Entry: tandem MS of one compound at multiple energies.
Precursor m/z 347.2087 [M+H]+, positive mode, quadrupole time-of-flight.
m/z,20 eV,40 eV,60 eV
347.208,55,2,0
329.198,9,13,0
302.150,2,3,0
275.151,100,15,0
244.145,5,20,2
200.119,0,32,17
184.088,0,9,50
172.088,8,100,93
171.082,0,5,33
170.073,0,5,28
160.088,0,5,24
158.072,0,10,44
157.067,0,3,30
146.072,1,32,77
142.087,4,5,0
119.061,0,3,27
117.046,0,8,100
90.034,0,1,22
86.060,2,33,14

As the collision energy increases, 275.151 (C14H19N4O2+) gives way to 117.046 (C7H5N2+) as the dominant ion.
For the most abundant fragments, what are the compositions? 329.198 C18H25N4O2+; 275.151 C14H19N4O2+; 244.145 C14H18N3O+; 200.119 C12H14N3+; 184.088 C11H10N3+; 172.088 C10H10N3+; 170.073 C10H8N3+; 160.088 C9H10N3+
Which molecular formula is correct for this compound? C18H26N4O3
What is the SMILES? Cc1ccnc(N2CC(COCC(=O)N(C)C)OC(C)(C)C2)c1C#N
